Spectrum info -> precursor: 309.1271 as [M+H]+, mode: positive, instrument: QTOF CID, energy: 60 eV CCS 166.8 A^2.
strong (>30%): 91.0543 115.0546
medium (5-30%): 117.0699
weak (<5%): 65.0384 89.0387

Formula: C15H20N2O3S
Smiles: CC(=O)NC1CCN(S(=O)(=O)C2CC2c2ccccc2)C1
